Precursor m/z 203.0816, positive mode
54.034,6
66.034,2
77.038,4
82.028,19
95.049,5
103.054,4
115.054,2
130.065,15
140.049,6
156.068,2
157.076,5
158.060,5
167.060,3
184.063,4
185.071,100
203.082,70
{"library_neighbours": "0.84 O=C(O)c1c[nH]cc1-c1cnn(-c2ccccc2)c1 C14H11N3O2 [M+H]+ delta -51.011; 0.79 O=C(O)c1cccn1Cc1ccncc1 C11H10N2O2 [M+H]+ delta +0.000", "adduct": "[M+H]+", "neutral_mass": "202.0742", "candidate_formulas": "C11H10N2O2 (+0.5 ppm), C8H14ClF3 (+3.5 ppm), C6H11ClN6 (+4.7 ppm); 4 CHNOPSFCl formulas within 5 ppm", "formula": "C11H10N2O2", "neutral_losses": "H2O (water) to 185.071", "diagnostic_ions": "77.038 = phenyl", "class": "Organoheterocyclic compounds > Diazanaphthalenes > Benzodiazines", "groups": "alcohol, benzene ring, pyrimidine", "name": "Vasicinone", "smiles": "n1c2n(c(=O)c3ccccc13)CCC2O", "reported_from": "Justicia adhatoda, Peganum harmala and others", "instrument": "Orbitrap ID-X, MSn scans merged into one pseudo-MS2", "collision_energy": "NCE 20/40/45/60 merged"}
